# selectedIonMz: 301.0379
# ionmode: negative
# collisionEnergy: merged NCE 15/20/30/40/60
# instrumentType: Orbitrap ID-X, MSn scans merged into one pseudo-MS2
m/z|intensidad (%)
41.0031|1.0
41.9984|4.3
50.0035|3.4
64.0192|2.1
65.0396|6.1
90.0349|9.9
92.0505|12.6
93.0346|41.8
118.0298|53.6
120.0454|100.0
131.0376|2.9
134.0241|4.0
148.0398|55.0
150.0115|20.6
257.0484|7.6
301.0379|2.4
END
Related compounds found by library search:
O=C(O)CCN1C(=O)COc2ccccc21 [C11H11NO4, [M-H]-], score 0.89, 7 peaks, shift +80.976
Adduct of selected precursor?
[M-H]-
Give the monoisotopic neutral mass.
302.0458
Possible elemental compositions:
C15H11ClN2O3 (-2.1 ppm), C10H11ClF4N2O2 (+2.2 ppm), C8H10F4N4O2S (-2.9 ppm); 31 CHNOPSFCl formulas within 5 ppm
Based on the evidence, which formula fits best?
C15H11ClN2O3
Class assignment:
Benzoxazoles
Give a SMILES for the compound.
O=C(Cn1c(=O)oc2ccccc21)Nc1ccc(Cl)cc1
